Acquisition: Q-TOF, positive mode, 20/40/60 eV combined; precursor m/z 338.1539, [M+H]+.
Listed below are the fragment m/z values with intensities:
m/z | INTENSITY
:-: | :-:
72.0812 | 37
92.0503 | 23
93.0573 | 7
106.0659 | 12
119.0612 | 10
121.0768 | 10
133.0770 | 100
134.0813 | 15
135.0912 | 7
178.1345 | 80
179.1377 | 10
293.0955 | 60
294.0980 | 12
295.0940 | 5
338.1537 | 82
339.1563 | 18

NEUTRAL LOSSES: C2H7N (dimethylamine or ethylamine) to 293.0955
FORMULA: C16H23N3O3S
SMILES: Cc1cc(S(=O)(=O)N(CCN(C)C)Cc2ccccn2)c(C)o1
NAME: N-[2-(dimethylamino)ethyl]-2,5-dimethyl-N-[(pyridin-2-yl)methyl]furan-3-sulfonamide
